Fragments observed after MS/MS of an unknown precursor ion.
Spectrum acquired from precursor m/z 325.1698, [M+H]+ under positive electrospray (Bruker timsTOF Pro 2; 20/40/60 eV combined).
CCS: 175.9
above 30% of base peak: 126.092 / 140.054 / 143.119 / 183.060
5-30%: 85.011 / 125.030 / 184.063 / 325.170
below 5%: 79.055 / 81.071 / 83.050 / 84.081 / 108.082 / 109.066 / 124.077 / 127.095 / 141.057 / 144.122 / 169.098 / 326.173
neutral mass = 324.1620
precursor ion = C15H25N4O2S+
fragments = 183.060 C8H11N2OS+, 143.119 C7H15N2O+, 140.054 C7H10NS+, 126.092 C7H12NO+, 125.030 C6H7NS+
formula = C15H24N4O2S
rdbe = 6
groups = amide, urea, piperidine, thiazole
smiles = CCc1nc(CCNC(=O)N2CCCC(CC(N)=O)C2)cs1
